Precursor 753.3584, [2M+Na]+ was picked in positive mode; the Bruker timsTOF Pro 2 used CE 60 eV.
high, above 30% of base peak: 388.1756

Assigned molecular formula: C20H23N5O2.
